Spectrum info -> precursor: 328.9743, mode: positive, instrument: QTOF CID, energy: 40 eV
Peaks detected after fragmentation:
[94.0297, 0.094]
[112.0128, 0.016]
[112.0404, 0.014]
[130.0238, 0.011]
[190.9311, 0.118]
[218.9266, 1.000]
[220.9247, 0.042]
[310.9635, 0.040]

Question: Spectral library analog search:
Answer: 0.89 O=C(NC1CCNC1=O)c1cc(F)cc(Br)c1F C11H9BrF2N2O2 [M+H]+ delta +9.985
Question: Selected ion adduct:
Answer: [M+H]+
Question: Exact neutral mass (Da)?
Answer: 327.9659
Question: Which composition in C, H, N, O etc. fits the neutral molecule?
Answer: C12H7BrF2N2O2
Question: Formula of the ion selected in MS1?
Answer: C12H8BrF2N2O2+
Question: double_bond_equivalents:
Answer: 9
Question: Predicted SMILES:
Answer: Oc1cccnc1NC(=O)c1cc(F)c(F)cc1Br
